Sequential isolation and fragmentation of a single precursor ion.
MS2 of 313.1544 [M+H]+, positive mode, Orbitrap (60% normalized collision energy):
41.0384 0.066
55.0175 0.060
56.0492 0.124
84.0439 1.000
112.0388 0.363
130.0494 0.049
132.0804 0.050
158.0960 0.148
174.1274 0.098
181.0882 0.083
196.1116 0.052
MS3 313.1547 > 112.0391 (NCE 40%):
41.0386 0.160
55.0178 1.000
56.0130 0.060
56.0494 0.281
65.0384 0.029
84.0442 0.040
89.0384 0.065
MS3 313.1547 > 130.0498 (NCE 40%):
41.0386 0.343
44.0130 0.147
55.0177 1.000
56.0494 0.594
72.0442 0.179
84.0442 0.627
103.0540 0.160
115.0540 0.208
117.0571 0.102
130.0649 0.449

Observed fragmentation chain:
C18H21N2O3+ -(C13H15NO)-> C5H6NO2+
1. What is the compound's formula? C18H20N2O3
2. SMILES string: CC1=CC(C)(C)N(C(=O)CN2C(=O)CCC2=O)c2ccccc21
